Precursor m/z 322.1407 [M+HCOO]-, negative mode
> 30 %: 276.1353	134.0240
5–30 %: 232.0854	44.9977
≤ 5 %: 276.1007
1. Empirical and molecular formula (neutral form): C14H19N3O3
2. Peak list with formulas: 276.1353 C14H18N3O3-, 232.0854 C12H12N2O3-
3. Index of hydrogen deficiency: 7
4. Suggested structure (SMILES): c1cc(NC(=O)C2CCC(=O)NC2)ccc1OCCN
5. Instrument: Orbitrap ID-X
6. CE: NCE 15/20/60 merged
